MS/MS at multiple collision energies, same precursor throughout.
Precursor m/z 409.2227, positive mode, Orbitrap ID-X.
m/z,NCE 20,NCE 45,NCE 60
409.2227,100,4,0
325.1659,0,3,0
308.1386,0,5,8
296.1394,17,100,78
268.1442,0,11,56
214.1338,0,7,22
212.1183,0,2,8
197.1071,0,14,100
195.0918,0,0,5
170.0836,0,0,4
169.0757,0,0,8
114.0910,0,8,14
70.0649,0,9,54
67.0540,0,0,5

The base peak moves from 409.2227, C23H29N4O3+, at the lowest energy to 197.1071, C13H13N2+, at the highest.
Precursor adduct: [M+H]+. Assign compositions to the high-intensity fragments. 296.1394 C17H18N3O2+, 268.1442 C16H18N3O+, 214.1338 C13H16N3+, 197.1071 C13H13N2+, 114.0910 C6H12NO+, 70.0649 C4H8N+. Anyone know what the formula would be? C23H28N4O3. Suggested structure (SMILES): O=C(C1CC(=O)N(C2CCOCC2)C1)N1CCC(c2ccc3cccnc3n2)CC1.
